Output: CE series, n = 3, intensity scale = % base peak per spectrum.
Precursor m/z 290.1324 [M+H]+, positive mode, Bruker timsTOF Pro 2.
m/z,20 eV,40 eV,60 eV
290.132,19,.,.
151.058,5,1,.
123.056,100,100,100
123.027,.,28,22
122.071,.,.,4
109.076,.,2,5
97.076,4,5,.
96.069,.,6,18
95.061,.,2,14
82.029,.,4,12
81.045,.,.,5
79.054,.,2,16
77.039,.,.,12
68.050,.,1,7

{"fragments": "123.056 C6H7N2O+, 123.027 C7H7S+, 96.069 C5H8N2+, 95.061 C5H7N2+, 79.054 C6H7+, 77.039 C6H5+", "formula": "C15H19N3OS", "smiles": "Cc1ccc(SCCNC(=O)c2cnn(C)c2C)cc1"}
